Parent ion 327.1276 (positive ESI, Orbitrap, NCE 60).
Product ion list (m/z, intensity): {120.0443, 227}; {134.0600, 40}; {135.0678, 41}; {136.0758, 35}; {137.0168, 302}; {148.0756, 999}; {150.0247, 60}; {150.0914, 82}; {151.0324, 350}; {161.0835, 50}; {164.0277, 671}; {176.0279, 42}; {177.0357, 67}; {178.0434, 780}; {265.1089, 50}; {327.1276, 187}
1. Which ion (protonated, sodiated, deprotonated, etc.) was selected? [M+H]+
2. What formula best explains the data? C17H18N4OS
3. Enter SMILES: COc1cccc(N2CCN(c3nc4cnccc4s3)CC2)c1
